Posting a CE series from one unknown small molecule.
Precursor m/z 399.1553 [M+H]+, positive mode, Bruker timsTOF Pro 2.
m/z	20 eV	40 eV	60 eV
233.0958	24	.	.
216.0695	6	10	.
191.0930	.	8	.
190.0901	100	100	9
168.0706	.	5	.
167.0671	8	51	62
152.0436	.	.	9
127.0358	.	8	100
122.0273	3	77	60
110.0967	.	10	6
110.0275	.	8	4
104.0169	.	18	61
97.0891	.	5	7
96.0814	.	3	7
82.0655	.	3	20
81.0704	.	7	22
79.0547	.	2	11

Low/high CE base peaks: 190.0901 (C8H16NO2S+) / 127.0358 (C7H5F2+).
Question: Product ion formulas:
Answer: 216.0695 C9H14NO3S+, 190.0901 C8H16NO2S+, 167.0671 C10H9F2+, 127.0358 C7H5F2+, 122.0273 C3H8NO2S+, 104.0169 C3H6NOS+, 82.0655 C5H8N+, 81.0704 C6H9+
Question: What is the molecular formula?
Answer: C19H24F2N2O3S
Question: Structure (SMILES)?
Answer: N1(C(=O)NC2CCCc3c(F)cc(F)cc32)CCC2(CCC2)S(=O)(=O)CC1
